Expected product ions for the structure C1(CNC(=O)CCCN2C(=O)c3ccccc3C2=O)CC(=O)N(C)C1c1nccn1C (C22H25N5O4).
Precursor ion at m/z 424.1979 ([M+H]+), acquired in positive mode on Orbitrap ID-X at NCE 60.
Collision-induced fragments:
42.0337; 3 C2H4N+ / 82.0648; 15 C5H8N+ / 83.0600; 41 C4H7N2+ / 95.0601; 4 C5H7N2+ / 98.0597; 3 C5H8NO+ / 110.0597; 100 C6H8NO+ / 121.0757; 14 C7H9N2+ / 133.0757; 9 C8H9N2+ / 135.0914; 3 C8H11N2+ / 149.0706; 23 C8H9N2O+ / 160.0390; 12 C9H6NO2+ / 161.0707; 5 C9H9N2O+ / 178.0973; 11 C9H12N3O+ / 188.0704; 6 C11H10NO2+ / 192.1129; 3 C10H14N3O+
